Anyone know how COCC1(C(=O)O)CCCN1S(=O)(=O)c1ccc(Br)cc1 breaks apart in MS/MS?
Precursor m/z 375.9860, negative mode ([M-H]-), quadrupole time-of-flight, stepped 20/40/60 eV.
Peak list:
strong (>30%): 218.9117 78.9192 154.9503
medium (5-30%): 375.9852
